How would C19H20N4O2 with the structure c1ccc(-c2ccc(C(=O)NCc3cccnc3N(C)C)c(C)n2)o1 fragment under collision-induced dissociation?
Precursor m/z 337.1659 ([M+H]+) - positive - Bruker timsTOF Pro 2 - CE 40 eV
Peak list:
M/Z       height    assignment
-----------------------------
92.050    31        C6H6N+
94.065    3         C6H8N+
103.054   5
108.068   3         C6H8N2+
118.064   2         C8H8N+
123.092   29        C7H11N2+
130.066   10        C9H8N+
131.049   2
135.092   100       C8H11N2+
140.050   3         C10H6N+
158.060   19        C10H8NO+
186.055   50        C11H8NO2+
Ion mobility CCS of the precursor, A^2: 184.9
